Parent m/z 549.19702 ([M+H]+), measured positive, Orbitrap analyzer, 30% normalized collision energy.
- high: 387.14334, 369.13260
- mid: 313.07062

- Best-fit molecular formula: C27H32O12
- What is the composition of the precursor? C27H33O12+
- Write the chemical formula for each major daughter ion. 387.14334 C21H23O7+, 369.13260 C21H21O6+, 313.07062 C17H13O6+
- Identify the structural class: Phenylpropanoids and polyketides / Flavonoids
- Which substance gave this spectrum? Maohuoside A
- 2D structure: COc1ccc(-c2oc3c(CCC(C)(C)O)c(OC4OC(CO)C(O)C(O)C4O)cc(O)c3c(=O)c2O)cc1
